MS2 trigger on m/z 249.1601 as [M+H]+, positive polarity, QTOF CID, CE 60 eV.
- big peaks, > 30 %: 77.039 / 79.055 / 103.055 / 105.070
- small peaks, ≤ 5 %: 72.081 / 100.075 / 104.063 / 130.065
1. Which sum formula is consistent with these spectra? C14H20N2O2
2. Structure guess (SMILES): CC1CN(C(C)c2ccccc2)CC(C(N)=O)O1
